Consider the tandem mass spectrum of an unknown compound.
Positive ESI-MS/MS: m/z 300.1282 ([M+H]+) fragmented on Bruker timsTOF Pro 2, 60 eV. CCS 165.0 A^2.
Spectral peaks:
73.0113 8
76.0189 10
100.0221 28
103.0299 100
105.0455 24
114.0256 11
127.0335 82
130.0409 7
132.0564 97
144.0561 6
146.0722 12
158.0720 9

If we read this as [M+H]+, the neutral should be 300.1282 - 1.0073 = 299.1209 Da.
30 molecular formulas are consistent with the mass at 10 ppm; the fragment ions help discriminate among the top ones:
C15H17N5S +1.5 ppm, 100%
C12H18FN5OS -2.3 ppm, 100%
C12H15F2N5O2 +5.2 ppm, 98%
Parsimony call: C15H17N5S (+1.5 ppm, RDBE 10) beats C12H18FN5OS, which covers the fragments equally but needs more heteroatom kinds.
Fragments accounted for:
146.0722 C8H8N3+, loss of C7H10N2S
132.0564 C7H6N3+, loss of C8H12N2S
127.0335 C5H7N2S+, loss of C10H11N3
114.0256 C4H6N2S+, loss of C11H12N3
105.0455 C6H5N2+, loss of C9H13N3S
103.0299 C6H3N2+, loss of C9H15N3S
100.0221 C4H6NS+, loss of C11H12N4
Annotation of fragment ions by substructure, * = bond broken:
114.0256 *N(*)c1nc(C)cs1
105.0455 *c1ccc(C#N)cn1
103.0299 *c1ccc(C#N)cn1
100.0221 *c1nc(C)cs1
Hence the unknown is Cc1csc(N2CCCN(c3ccc(C#N)cn3)CC2)n1, corresponding to C15H17N5S.
